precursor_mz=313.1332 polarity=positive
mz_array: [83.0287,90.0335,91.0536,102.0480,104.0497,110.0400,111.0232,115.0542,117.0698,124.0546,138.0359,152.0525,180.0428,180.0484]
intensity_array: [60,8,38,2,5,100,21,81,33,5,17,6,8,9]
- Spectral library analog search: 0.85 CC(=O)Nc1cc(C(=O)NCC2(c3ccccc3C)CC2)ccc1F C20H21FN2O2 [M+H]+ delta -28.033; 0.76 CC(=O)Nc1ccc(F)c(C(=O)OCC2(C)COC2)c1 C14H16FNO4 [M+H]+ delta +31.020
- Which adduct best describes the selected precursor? [M+H-H2O]+
- Neutral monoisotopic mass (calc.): 330.1380
- Formula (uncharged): C18H19FN2O3
- Proposed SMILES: c1c(NC(C)=O)ccc(F)c1C(=O)NCC(O)Cc1ccccc1
- Name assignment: 5-acetamido-2-fluoro-N-(2-hydroxy-3-phenylpropyl)benzamide
- MS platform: Bruker timsTOF Pro 2
- CE: 60 eV
- Collision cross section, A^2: 169.5
